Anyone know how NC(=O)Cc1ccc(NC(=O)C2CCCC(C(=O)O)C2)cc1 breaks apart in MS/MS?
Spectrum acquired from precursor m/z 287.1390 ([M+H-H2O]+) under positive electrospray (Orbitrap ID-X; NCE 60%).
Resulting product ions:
Strong (above 30% of base peak): [106.065]
Medium (5-30%): [79.054	81.070	132.044]
Weak (below 5%): [55.054	134.060	186.127]
